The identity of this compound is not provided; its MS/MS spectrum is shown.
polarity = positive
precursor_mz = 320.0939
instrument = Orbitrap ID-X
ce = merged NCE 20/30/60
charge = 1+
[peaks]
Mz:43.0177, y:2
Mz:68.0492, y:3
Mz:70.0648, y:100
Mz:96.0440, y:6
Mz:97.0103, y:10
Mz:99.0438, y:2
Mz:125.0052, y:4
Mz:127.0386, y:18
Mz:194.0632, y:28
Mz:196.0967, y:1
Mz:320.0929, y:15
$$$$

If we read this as [M+H]+, the neutral should be 320.0939 - 1.0073 = 319.0866 Da.
Q: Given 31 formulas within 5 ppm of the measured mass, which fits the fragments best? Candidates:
C10H18N5O3PS -0.5 ppm, 100%
C9H14FN7O3S +1.1 ppm, 100%
C16H17NO4S -3.8 ppm, 100%
C14H16F3NO2S +3.9 ppm, 100%
Rather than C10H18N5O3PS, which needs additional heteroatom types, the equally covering C16H17NO4S is selected (-3.8 ppm, RDBE 9).
Fragment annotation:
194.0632 C10H12NOS+, loss of C6H6O3
127.0386 C6H7O3+, loss of C10H11NOS
97.0103 C5H5S+, loss of C11H13NO4
96.0440 C5H6NO+, loss of C11H12O3S
70.0648 C4H8N+, loss of C12H10O4S; pyrrolinium (proline/pyrrolidine immonium)
Structural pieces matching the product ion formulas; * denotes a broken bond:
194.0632 *C1CCN(C(=O)Cc2cccs2)C1
127.0386 *Oc1cc(C)oc(=O)c1
97.0103 *Cc1cccs1
96.0440 *C(=O)N1CCC(*)C1
Taken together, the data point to Cc1cc(OC2CCN(C(=O)Cc3cccs3)C2)cc(=O)o1 (C16H17NO4S).
